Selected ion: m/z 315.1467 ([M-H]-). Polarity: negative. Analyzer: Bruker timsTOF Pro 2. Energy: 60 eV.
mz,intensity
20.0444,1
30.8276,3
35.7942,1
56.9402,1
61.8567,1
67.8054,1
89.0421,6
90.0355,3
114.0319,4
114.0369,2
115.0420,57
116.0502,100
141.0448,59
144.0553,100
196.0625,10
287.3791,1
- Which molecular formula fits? C16H20N4O3
- Can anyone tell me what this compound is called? 3,4-dimethyl-3-{[4-(1H-1,2,3-triazol-1-yl)phenyl]formamido}pentanoic acid
- Deduced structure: CC(C)C(C)(CC(=O)O)NC(=O)c1ccc(-n2ccnn2)cc1
